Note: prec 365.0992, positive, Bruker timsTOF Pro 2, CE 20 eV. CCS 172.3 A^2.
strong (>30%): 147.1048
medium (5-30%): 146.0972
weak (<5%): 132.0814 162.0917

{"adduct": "[M+H]+", "neutral_mass": "364.0915", "precursor_ion": "C17H21N2O3S2+", "fragments": "147.1048 C10H13N+; 146.0972 C10H12N+", "formula": "C17H20N2O3S2", "smiles": "c12c(CC)cccc1CCN2S(=O)(=O)c1ccc(CNC(C)=O)s1", "name": "N-({5-[(7-ethyl-2,3-dihydro-1H-indol-1-yl)sulfonyl]thiophen-2-yl}methyl)acetamide"}
